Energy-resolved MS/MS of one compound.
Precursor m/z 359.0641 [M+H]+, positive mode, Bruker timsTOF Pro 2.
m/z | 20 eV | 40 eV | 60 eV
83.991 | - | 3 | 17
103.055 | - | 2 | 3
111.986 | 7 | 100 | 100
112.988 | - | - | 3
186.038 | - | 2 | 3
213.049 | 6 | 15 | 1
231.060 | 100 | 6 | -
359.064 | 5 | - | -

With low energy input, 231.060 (C12H11N2OS+) is the prominent product ion; with high energy input, 111.986 (C4H2NOS+) is.
What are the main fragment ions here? 231.060 C12H11N2OS+; 213.049 C12H9N2S+; 111.986 C4H2NOS+; 83.991 C3H2NS+
Proposed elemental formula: C16H14N4O2S2
So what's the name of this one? N-{1-phenyl-2-[(1,3-thiazol-4-yl)formamido]ethyl}-1,3-thiazole-4-carboxamide
Which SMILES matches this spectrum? O=C(NCC(NC(=O)c1cscn1)c1ccccc1)c1cscn1
